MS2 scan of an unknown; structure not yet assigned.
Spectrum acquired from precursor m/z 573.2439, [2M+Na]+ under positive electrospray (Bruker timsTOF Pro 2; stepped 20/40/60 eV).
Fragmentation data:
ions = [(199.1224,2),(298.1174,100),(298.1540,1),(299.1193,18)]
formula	C14H17N3O3
smiles	CNC(=O)NCCc1coc(-c2ccc(OC)cc2)n1
